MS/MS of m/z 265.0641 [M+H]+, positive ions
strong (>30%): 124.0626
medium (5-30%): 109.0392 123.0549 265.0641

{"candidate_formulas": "C12H12N2O3S (-0.2 ppm), C11H14ClFO4 (+1.4 ppm), C15H8F4 (+2.3 ppm), C7H15F3N2OS2 (-3.7 ppm), C9H13FN2O4S (-4.5 ppm); 21 CHNOPSFCl formulas within 5 ppm", "formula": "C12H12N2O3S", "precursor_ion": "C12H13N2O3S+", "fragments": "124.0626 C6H8N2O+; 123.0549 C6H7N2O+; 109.0392 C5H5N2O+", "smiles": "COc1ccc(NS(=O)(=O)c2ccccc2)cn1", "name": "N-(6-methoxy-3-pyridinyl)benzenesulfonamide", "instrument": "Orbitrap ID-X", "collision_energy": "NCE 30%"}
